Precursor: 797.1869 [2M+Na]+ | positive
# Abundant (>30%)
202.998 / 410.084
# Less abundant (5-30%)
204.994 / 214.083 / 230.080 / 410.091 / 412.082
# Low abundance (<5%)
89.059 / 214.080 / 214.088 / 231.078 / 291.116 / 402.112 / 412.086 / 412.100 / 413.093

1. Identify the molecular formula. C19H18ClN3O4
2. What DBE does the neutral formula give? 12
3. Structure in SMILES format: CCOc1ccc(-c2nonc2NC(=O)c2ccc(Cl)cc2)cc1OCC
4. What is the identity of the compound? 4-chloro-N-[4-(3,4-diethoxyphenyl)-1,2,5-oxadiazol-3-yl]benzamide
5. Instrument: Bruker timsTOF Pro 2
6. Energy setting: 60 eV
